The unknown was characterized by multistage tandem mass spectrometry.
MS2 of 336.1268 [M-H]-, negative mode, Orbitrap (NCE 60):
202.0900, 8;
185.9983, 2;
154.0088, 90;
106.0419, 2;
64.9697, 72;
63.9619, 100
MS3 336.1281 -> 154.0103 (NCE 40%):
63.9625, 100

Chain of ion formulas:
C17H22NO4S- -(C10H16NO2)-> C7H6O2S-
{"formula": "C17H23NO4S", "smiles": "O=C(O)Cc1cccc(S(=O)(=O)N2CCC(C3CCCC3)C2)c1"}
